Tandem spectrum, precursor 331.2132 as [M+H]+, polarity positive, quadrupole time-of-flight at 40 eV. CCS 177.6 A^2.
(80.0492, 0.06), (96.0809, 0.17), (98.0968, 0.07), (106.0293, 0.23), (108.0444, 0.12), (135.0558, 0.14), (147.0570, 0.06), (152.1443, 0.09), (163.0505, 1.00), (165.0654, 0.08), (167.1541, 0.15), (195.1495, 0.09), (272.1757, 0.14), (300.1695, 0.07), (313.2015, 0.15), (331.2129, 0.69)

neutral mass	330.2056
formula	C18H26N4O2
fragments	313.2015 C18H25N4O+, 167.1541 C10H19N2+, 163.0505 C8H7N2O2+, 106.0293 C6H4NO+, 96.0809 C6H10N+
rdbe	8
smiles	CNC(=O)c1ccc(C(=O)N2CCC(C3CCN(C)CC3)C2)cn1
name	N-methyl-5-[3-(1-methylpiperidin-4-yl)pyrrolidine-1-carbonyl]pyridine-2-carboxamide
